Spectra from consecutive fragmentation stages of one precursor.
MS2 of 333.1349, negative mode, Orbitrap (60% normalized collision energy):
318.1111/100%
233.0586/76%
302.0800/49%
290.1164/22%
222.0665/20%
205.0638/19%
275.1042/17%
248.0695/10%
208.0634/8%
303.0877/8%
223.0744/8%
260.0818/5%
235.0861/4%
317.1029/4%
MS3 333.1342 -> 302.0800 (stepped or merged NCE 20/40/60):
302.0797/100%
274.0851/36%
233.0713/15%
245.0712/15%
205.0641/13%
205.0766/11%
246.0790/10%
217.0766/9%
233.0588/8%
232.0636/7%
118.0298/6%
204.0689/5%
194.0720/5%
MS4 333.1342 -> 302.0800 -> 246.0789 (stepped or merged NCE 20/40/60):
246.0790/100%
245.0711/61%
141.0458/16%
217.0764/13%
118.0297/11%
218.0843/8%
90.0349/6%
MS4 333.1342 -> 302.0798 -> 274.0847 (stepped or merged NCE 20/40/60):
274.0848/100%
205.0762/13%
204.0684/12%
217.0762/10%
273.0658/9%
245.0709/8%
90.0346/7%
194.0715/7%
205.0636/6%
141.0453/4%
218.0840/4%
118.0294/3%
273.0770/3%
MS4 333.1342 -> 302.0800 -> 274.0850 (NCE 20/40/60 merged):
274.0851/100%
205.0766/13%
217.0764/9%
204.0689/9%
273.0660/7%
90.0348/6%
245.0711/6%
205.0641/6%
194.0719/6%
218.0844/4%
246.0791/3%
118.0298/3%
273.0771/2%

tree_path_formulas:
C19H17N4O2- -(C2H7)-> C17H10N4O2- -(CN2O)-> C16H10N2O-
C19H17N4O2- -(C2H7)-> C17H10N4O2- -(CO)-> C16H10N4O-
C19H17N4O2- -(C2H7)-> C17H10N4O2- -(CO)-> C16H10N4O-
Which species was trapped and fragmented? [M-H]-. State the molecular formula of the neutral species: C19H18N4O2. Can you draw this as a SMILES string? COc1ccc(-c2nc3ccc(C4=NNC(=O)CC4C)cc3[nH]2)cc1. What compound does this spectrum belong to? pimobendan.
